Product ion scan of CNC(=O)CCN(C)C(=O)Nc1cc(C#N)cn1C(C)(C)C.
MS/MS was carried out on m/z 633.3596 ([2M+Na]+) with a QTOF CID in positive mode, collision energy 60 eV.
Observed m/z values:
[[139.0849:99](C5H12N2NaO+) [212.0720:9] [212.0791:7](C10H11N3NaO+) [272.1126:11](C11H15N5NaO2+) [328.1750:100](C15H23N5NaO2+)]
